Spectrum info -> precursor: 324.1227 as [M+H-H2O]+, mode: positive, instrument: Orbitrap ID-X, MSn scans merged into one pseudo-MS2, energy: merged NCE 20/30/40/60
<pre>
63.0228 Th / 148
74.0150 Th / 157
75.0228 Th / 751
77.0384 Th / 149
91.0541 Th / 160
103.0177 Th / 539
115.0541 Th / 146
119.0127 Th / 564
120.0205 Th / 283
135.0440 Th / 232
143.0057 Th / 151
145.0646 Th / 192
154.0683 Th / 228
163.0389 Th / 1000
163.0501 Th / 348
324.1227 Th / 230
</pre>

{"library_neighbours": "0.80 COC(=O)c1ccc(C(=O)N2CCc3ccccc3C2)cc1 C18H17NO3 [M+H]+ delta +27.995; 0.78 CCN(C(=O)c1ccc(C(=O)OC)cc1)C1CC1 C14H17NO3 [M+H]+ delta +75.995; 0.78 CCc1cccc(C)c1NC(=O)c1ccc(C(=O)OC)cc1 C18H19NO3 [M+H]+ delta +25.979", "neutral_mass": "341.1263", "formula": "C19H19NO5", "precursor_ion": "C19H18NO4+", "fragments": "163.0389 C9H7O3+; 120.0205 C7H4O2+; 119.0127 C7H3O2+; 103.0177 C7H3O+; 75.0228 C6H3+", "smiles": "COC(=O)c1ccc(C(=O)NCC2(O)CCOc3ccccc32)cc1"}
